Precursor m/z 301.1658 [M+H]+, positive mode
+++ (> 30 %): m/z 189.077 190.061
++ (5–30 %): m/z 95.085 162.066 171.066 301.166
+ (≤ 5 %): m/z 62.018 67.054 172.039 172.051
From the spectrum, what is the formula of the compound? C16H20N4O2. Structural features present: amide; alcohol; pyridine; pyrazole. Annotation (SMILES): O=C(NC1CCC(CO)CC1)c1ccc(-c2cn[nH]c2)cn1. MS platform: Orbitrap ID-X. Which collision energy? 30% (normalized).
